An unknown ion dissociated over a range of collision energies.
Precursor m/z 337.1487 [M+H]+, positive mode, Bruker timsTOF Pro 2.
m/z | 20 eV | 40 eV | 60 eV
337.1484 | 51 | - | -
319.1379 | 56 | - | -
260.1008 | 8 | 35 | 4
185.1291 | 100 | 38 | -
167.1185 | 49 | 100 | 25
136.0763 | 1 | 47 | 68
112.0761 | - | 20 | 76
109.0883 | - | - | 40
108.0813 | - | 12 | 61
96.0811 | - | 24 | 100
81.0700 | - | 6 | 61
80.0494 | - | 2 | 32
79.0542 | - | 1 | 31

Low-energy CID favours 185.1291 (C9H17N2O2+), whereas high-energy CID favours 96.0811 (C6H10N+).
1. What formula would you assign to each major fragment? 319.1379 C13H18F3N4O2+; 260.1008 C11H13F3N3O+; 185.1291 C9H17N2O2+; 112.0761 C6H10NO+; 108.0813 C7H10N+; 96.0811 C6H10N+; 81.0700 C6H9+; 80.0494 C5H6N+
2. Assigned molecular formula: C13H19F3N4O3
3. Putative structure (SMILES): CNC(=O)CC1(O)CCCN(Cc2nc(CC(F)(F)F)no2)C1
